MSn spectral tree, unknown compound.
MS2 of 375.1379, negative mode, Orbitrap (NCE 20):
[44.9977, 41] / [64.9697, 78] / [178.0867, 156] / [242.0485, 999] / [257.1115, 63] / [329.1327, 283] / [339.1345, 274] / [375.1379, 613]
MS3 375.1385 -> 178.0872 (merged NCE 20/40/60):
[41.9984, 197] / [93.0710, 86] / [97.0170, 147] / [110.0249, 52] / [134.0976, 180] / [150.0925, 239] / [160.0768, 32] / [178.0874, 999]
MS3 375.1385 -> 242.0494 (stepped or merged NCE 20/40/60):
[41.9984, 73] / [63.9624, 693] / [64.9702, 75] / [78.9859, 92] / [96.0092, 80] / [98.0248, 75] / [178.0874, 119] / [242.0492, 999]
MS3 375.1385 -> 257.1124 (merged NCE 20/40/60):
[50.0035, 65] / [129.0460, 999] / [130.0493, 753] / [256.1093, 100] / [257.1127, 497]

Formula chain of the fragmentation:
C19H23N2O4S- -(C9H11NO2S)-> C10H12NO2-
C19H23N2O4S- -(C9H11N)-> C10H12NO4S-
Adduct	[M-H]-
Formula	C19H24N2O4S
Smiles	O=C(NCC(=O)N1CCCc2ccccc21)C1CC12CCS(=O)(=O)CC2
